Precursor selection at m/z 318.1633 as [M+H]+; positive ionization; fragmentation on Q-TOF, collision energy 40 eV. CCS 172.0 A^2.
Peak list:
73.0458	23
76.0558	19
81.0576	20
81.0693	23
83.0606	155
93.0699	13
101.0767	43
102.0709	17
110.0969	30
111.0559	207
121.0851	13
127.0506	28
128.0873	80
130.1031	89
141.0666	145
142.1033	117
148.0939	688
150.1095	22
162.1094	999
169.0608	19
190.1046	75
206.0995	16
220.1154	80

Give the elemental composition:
C14H21F2N3O3
Resolved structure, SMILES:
C1(C)CN(C(=O)COCc2nc(CC)no2)CC(C)C1(F)F
